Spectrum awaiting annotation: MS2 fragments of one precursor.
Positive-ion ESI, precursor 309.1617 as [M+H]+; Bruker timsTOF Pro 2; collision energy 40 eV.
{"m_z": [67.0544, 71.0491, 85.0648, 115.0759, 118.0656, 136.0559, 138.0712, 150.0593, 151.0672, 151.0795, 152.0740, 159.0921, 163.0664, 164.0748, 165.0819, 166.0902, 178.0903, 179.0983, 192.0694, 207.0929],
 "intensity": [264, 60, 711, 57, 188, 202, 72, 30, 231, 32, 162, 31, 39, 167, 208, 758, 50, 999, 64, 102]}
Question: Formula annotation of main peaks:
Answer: 179.0983 C10H12FN2+; 166.0902 C9H11FN2+; 151.0672 C8H8FN2+; 85.0648 C5H9O+; 67.0544 C5H7+
Question: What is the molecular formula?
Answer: C16H21FN2O3
Question: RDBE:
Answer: 7
Question: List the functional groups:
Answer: amide, aniline nitrogen, benzene ring, aryl fluoride
Question: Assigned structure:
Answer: CN1CCN(C(=O)COCC2CCCO2)c2ccc(F)cc21
Question: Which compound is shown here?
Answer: 1-(6-fluoro-4-methyl-1,2,3,4-tetrahydroquinoxalin-1-yl)-2-[(oxolan-2-yl)methoxy]ethan-1-one
